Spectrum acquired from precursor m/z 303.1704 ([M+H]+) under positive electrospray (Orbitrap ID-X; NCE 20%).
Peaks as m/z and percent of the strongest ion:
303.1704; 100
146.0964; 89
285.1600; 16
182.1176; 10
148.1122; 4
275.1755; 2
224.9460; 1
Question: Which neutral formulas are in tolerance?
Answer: C8H24FN6O3P (-0.1 ppm), C17H22N2O3 (+0.3 ppm), C9H24ClFN6O2 (-0.7 ppm), C10H22N8OS (-2.0 ppm); 12 CHNOPSFCl formulas within 5 ppm
Question: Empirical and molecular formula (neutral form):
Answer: C17H22N2O3
Question: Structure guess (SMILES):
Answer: O=C(O)C1CCCN(C2CCCN(c3ccccc3)C2=O)C1
